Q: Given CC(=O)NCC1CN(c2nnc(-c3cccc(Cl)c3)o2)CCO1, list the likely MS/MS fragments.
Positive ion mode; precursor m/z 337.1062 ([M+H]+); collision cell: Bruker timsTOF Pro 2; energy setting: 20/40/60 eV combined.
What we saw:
98.060:3[C5H8NO+] 111.000:27[C6H4Cl+] 137.003:6 138.011:6 138.997:12 143.082:3[C6H11N2O2+] 151.006:3[C7H4ClN2+] 153.022:5[C7H6ClN2+] 179.001:24[C8H4ClN2O+] 179.038:3 187.074:7 222.043:17[C10H9ClN3O+] 240.054:3[C10H11ClN3O2+] 278.070:28[C13H13ClN3O2+] 295.096:40[C13H16ClN4O2+] 337.107:100[C15H18ClN4O3+]
CCS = 179.2
